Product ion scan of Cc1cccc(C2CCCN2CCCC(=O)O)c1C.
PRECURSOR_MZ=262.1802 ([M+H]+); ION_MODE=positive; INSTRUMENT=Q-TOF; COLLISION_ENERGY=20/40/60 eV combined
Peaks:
91.0553:8[C7H7+] 103.0550:2[C8H7+] 105.0709:11[C8H9+] 115.0551:7[C9H7+] 117.0706:6[C9H9+] 119.0865:12[C9H11+] 127.0553:3[C10H7+] 128.0630:13[C10H8+] 129.0707:36[C10H9+] 131.0863:12[C10H11+] 142.0802:5[C11H10+] 143.0865:5[C11H11+] 144.0944:23[C11H12+] 157.1025:3[C12H13+] 159.1177:68[C12H15+] 262.1809:100[C16H24NO2+]
